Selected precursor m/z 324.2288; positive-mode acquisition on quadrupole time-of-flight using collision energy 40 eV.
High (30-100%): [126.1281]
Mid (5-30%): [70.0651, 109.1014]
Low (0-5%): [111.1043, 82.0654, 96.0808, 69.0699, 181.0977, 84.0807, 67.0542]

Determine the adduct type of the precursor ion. [M+H]+. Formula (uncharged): C17H29N3O3. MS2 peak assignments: 126.1281 C8H16N+, 111.1043 C7H13N+, 109.1014 C8H13+, 96.0808 C6H10N+, 82.0654 C5H8N+, 70.0651 C4H8N+. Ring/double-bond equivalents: 5. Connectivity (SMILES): c1(C)noc(C)c1CCCNC(=O)N1CC(C)(C)OC(C)(C)C1.
